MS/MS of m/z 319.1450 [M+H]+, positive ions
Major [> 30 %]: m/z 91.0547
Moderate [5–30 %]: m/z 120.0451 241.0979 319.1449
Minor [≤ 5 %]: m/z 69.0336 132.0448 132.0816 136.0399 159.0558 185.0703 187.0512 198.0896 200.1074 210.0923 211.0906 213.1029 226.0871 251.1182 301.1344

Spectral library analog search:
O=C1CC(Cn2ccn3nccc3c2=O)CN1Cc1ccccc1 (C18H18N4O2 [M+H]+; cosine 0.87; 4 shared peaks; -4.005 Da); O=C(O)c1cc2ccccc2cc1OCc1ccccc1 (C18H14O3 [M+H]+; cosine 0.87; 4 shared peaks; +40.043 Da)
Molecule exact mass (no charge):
318.1368
Which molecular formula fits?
C20H18N2O2
Write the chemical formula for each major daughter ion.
241.0979 C14H13N2O2+, 210.0923 C14H12NO+, 120.0451 C7H6NO+, 91.0547 C7H7+
Translate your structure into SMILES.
O=C(Nc1ccccc1Cc1ccccc1)c1cc(C2CC2)on1
Instrument:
Bruker timsTOF Pro 2
CE:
20 eV
Collision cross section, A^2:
172.8
